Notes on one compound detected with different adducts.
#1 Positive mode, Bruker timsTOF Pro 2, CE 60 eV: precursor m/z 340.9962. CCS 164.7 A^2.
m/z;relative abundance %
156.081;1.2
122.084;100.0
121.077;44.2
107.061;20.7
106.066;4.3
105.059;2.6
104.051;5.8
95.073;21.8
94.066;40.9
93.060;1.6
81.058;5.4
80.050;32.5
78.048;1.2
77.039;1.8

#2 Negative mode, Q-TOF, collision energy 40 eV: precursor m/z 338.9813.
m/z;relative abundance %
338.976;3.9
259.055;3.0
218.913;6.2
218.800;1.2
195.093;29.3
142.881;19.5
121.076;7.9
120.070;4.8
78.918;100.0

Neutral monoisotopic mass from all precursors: 339.9889 from 340.9962 as [M+H]+, 339.9886 from 338.9813 as [M-H]-.
FORMULA	C13H13BrN2O2S
FRAGMENTS	from the [M-H]- precursor, 259.055 C13H11N2O2S-; 218.913 C6H4BrO2S-; 121.076 C7H9N2-; 120.070 C7H8N2-; 78.918 Br-
SMILES	Cc1ccc(NS(=O)(=O)c2ccccc2Br)c(C)n1
